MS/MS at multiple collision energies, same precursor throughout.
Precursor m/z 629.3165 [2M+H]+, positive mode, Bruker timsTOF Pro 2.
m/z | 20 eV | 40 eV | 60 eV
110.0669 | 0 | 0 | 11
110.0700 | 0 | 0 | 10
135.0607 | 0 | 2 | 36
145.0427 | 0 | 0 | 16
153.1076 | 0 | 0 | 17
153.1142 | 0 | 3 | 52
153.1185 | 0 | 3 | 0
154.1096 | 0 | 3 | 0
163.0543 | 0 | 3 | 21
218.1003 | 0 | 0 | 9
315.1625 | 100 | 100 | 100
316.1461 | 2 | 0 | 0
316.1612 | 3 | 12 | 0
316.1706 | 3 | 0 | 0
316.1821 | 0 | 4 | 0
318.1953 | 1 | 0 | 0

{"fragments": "135.0607 C9H8F+, 110.0700 C5H8N3+", "formula": "C17H19FN4O", "smiles": "CCc1nnc2n1CCN(C(=O)C1CC1c1ccc(F)cc1)C2", "name": "3-ethyl-7-[2-(4-fluorophenyl)cyclopropanecarbonyl]-5H,6H,7H,8H-[1,2,4]triazolo[4,3-a]pyrazine"}
